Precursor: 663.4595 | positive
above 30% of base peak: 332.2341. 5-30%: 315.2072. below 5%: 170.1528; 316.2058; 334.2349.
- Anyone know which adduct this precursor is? [2M+H]+
- Anyone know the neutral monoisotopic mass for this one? 331.2260
- Give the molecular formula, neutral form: C19H29N3O2
- Can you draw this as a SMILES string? NC(=O)c1ccc(N2CCN(CCCC3CCOCC3)CC2)cc1
- Which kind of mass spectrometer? Bruker timsTOF Pro 2
- Energy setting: stepped 20/40/60 eV
- CCS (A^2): 275.6
